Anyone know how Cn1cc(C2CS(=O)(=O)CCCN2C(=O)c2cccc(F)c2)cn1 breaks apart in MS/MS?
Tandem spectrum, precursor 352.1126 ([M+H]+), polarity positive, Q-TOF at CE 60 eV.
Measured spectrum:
<masses>123.0248 109.0769 108.0700 107.0620 95.0302 80.0500 75.0244 74.0157 73.0085</masses>
<heights>652 61 42 57 1000 69 56 39 48</heights>
